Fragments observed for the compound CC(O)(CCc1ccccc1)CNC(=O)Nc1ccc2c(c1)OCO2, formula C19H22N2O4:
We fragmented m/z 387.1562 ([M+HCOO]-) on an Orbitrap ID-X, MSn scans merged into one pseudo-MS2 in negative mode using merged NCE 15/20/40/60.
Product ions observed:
below 5% | 108.0449 [C6H6NO-] / 95.0133 [C5H3O2-]
5-30% | 136.0402 [C7H6NO2-] / 44.9977 [CHO2-]
above 30% of base peak | 341.1501 [C19H21N2O4-] / 204.1023 [C12H14NO2-] / 41.9983 [CNO-]
